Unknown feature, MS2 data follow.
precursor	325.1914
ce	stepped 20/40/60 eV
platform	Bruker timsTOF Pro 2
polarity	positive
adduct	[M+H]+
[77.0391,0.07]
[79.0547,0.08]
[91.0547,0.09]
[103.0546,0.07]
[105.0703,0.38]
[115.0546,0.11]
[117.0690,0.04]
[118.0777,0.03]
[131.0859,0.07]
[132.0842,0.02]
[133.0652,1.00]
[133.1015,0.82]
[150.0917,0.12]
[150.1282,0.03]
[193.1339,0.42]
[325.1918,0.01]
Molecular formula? C20H24N2O2. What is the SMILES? c1cccc2c1C(NC(=O)NCCc1ccc(C)cc1C)C(O)C2.
